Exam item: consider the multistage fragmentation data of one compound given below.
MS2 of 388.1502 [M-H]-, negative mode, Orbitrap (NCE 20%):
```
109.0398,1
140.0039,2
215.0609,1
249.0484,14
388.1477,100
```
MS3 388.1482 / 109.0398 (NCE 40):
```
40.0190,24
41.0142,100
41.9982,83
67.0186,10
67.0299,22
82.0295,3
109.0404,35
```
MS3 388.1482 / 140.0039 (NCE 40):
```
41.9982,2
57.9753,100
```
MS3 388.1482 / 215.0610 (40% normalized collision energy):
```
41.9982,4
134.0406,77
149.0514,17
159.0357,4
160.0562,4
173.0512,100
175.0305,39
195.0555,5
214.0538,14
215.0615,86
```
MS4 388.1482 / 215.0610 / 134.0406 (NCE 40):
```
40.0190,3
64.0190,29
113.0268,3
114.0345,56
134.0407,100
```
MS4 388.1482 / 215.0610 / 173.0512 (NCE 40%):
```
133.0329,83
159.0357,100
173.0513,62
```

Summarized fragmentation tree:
C20H23FN3O2S-, minus C15H18FNOS gives C5H5N2O-
C20H23FN3O2S-, minus C15H19FNO gives C5H4N2OS-
- Neutral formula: C20H24FN3O2S
- SMILES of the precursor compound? O=C(Cc1cc(=O)nc(SCc2ccc(F)cc2)[nH]1)NCC1CCCCC1
